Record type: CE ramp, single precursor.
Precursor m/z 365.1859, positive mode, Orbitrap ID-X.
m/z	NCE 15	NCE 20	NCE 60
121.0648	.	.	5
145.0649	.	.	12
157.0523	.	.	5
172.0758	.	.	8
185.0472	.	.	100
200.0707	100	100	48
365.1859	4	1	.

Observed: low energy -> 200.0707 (C12H10NO2+) base peak; high energy -> 185.0472 (C11H7NO2+) base peak.
Adduct: [M+H]+
Fragments: 200.0707 C12H10NO2+; 185.0472 C11H7NO2+; 145.0649 C10H9O+
Formula: C22H24N2O3
Smiles: CCOc1ccccc1CCNC(=O)C=Cc1c[nH]c2c(OC)cccc12
